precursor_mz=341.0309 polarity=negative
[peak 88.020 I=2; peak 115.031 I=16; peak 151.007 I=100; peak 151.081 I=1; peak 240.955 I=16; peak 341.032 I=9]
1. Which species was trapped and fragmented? [M-H]-
2. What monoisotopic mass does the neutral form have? 342.0376
3. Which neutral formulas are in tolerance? C13H15ClN4OS2 (+1.7 ppm), C11H6ClF3N8 (+7.5 ppm), C8H13ClFN6O4P (-7.8 ppm), C17H17Cl2FS (-8.9 ppm); 130 CHNOPSFCl formulas within 10 ppm
4. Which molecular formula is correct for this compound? C13H15ClN4OS2
5. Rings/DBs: 8
6. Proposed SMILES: CC(C)NC(=O)CSc1nnc(Nc2ccccc2Cl)s1
7. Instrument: Bruker timsTOF Pro 2
8. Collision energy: 20/40/60 eV combined
9. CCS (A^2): 179.8
